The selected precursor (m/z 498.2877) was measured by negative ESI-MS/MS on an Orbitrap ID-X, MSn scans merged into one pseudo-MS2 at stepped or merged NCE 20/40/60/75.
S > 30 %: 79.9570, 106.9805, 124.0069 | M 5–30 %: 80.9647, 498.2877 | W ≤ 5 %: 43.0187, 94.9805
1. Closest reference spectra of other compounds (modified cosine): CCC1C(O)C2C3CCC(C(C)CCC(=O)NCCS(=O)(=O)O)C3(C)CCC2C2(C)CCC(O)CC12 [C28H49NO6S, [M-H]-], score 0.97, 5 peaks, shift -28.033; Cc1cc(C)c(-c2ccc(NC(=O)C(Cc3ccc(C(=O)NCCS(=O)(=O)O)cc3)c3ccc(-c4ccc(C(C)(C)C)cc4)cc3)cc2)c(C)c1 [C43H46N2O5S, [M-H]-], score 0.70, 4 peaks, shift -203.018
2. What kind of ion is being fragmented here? [M-H]-
3. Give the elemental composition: C26H45NO6S
4. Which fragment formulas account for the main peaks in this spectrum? 124.0069 C2H6NO3S-; 106.9805 C2H3O3S-; 94.9805 CH3O3S-; 80.9647 HO3S-; 79.9570 O3S-
5. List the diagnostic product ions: 124.0069 = taurine; 79.9570 = SO3 radical anion
6. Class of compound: Bile acids, alcohols and derivatives
7. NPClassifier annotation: Terpenoids / Steroids / Cholane steroids
8. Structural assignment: OS(=O)(=O)CCNC(=O)CCC(C)C1CCC2C3C(O)CC4CC(O)CCC4(C)C3CCC12C
9. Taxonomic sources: Homo sapiens
